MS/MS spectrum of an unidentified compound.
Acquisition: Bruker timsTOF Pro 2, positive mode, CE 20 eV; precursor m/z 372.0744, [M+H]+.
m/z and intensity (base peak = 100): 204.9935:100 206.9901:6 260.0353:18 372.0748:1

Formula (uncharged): C14H12F3N5O2S
Elucidated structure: NC(=O)c1cn(C2CN(C(=O)c3ccc(SC(F)(F)F)cc3)C2)nn1
